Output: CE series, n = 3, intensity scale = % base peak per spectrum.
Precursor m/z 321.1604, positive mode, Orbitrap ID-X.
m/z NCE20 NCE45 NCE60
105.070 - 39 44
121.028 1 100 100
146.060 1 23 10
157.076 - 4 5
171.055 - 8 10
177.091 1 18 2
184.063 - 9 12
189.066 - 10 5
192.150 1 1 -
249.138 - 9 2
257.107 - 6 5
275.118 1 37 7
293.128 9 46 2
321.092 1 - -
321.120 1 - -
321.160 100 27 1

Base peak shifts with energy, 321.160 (C20H21N2O2+) first, then 121.028 (C7H5O2+) at the top of the ramp.
Question: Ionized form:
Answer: [M+H]+
Question: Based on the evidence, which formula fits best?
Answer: C20H20N2O2
Question: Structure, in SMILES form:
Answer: c1(OCC(C)C)ccc(C(=O)Nc2cccc3ncccc23)cc1
